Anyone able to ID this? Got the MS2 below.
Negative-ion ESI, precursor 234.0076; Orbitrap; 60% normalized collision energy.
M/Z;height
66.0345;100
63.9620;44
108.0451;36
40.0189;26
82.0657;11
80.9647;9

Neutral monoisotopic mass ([M-H]-): 234.0076 + 1.0073 = 235.0149 Da
My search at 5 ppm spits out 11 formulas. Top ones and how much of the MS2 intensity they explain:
C7H9NO6S -0.8 ppm, 100%
C5H7Cl2N7 +3.7 ppm, 56%
C5H9ClF3N3S -3.8 ppm, 60%
C6H7FN3O4P -4.0 ppm, 72%
C7H7ClFN3O3 -4.8 ppm, 72%
m/z 63.9620 cannot arise from C6H7FN3O4P, but from C7H9NO6S it is readily O2S-.
Highest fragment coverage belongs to C7H9NO6S, which deviates by -0.8 ppm and has RDBE 4.
Explaining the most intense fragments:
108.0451 C6H6NO-, loss of CH2O5S
82.0657 C5H8N-, loss of C2O6S
66.0345 C4H4N-, loss of C3H4O6S
63.9620 O2S-, loss of C7H8NO4
40.0189 C2H2N-, loss of C5H6O6S
Record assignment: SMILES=NC1(C(=O)O)CS(=O)(=O)C2C(C(=O)O)C21; formula=C7H9NO6S
